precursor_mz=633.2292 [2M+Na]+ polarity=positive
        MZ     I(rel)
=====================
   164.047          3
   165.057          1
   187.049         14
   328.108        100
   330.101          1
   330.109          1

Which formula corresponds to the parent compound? C15H19N3O2S. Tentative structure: CCN(Cc1cccs1)C(=O)Cc1c(C)nc(C)[nH]c1=O. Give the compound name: 2-(2,4-dimethyl-6-oxo-1,6-dihydropyrimidin-5-yl)-N-ethyl-N-[(thiophen-2-yl)methyl]acetamide. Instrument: Bruker timsTOF Pro 2. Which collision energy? 60 eV. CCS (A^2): 233.5.
